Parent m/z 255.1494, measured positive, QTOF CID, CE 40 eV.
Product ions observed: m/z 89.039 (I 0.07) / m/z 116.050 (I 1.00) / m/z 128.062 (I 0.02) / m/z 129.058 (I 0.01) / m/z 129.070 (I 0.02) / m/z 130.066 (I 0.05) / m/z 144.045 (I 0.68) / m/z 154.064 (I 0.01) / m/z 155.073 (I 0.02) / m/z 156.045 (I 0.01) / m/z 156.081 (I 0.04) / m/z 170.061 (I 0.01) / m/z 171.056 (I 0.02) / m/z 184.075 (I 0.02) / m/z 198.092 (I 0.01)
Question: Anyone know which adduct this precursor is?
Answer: [M+H]+
Question: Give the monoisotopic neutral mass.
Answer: 254.1419
Question: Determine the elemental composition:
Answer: C16H18N2O
Question: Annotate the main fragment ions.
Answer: 144.045 C9H6NO+; 116.050 C8H6N+
Question: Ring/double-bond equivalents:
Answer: 9
Question: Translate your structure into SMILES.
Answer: O=C(c1cccc2cc[nH]c12)N(CC1CC1)C1CC1
